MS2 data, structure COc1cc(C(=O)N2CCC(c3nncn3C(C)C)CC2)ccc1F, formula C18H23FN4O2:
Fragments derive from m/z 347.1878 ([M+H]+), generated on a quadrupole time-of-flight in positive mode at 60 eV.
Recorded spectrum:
strong (>30%): 77.039 95.030 [C6H4F+] 110.017 125.040 [C7H6FO+] 153.036 [C8H6FO2+]
medium (5-30%): 74.016 75.023 [C6H3+] 97.045 [C6H6F+]
weak (<5%): 82.022 [C5H3F+] 123.036
Ion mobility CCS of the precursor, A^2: 183.1
